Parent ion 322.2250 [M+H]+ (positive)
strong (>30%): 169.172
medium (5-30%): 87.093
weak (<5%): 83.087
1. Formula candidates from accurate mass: C14H32N3O3P (-1.3 ppm), C16H27N5O2 (+3.9 ppm), C16H35NOS2 (+5.3 ppm), C11H25F2N9 (-7.4 ppm); 10 CHNOPSFCl formulas within 10 ppm
2. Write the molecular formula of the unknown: C16H27N5O2
3. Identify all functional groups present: methoxy; tertiary amine; urea; piperazine; pyrazole
4. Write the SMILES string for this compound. COc1nn(C)cc1NC(=O)N1CCN(C2CCCCC2)CC1
5. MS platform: Bruker timsTOF Pro 2
6. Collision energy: 20/40/60 eV combined
7. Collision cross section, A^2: 267.1
